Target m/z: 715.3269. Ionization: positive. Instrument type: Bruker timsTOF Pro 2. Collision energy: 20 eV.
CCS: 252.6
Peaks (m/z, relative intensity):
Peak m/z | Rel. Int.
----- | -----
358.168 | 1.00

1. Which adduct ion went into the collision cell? [2M+H]+
2. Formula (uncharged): C18H20FN5O2
3. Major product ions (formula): 358.168 C18H21FN5O2+
